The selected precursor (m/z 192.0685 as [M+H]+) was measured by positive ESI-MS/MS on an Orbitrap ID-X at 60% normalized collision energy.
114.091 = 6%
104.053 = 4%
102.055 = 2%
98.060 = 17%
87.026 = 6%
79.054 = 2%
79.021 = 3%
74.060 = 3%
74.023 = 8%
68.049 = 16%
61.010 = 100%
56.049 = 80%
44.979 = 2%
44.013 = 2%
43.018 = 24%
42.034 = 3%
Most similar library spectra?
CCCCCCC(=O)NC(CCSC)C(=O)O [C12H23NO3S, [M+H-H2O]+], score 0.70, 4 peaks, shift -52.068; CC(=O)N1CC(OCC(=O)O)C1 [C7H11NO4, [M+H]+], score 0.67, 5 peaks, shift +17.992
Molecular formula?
C7H13NO3S
State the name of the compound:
N-Acetyl-L-methionine
Output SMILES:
CSCCC(NC(C)=O)C(=O)O
